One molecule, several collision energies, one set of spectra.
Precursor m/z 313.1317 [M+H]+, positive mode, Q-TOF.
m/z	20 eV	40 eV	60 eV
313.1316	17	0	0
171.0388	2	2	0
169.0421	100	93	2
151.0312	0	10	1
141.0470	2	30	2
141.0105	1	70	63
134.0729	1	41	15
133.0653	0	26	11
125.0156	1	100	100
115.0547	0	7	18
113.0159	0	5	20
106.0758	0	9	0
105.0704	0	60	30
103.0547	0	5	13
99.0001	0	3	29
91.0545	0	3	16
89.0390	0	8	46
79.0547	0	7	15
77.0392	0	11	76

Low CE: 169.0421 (C9H10ClO+) most intense. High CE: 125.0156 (C7H6Cl+) most intense.
FRAGMENTS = 169.0421 C9H10ClO+, 141.0470 C8H10Cl+, 141.0105 C7H6ClO+, 133.0653 C9H9O+, 125.0156 C7H6Cl+, 115.0547 C9H7+, 113.0159 C6H6Cl+, 105.0704 C8H9+
FORMULA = C15H21ClN2O3
SMILES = CCOc1cccc(Cl)c1CN1CCOC(C(=O)NC)C1
